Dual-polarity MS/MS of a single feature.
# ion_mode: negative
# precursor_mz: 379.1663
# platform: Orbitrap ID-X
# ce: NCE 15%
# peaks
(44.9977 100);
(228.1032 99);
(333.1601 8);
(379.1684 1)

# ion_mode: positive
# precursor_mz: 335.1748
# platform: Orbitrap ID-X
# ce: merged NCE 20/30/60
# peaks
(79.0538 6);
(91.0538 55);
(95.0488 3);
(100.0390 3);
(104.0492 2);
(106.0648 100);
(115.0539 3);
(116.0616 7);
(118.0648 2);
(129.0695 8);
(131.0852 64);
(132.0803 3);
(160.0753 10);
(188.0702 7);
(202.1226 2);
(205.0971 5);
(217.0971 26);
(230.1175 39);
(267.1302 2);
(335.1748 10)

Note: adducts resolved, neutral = 334.1681 from 379.1663 as [M+HCOO]-, 334.1675 from 335.1748 as [M+H]+.
1. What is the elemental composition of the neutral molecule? C21H22N2O2
2. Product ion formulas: from the [M+HCOO]- precursor, 333.1601 C21H21N2O2-; 228.1032 C14H14NO2-
3. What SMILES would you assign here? O=C(NCC1CC1c1ccccc1)C1CC(=O)N(c2ccccc2)C1
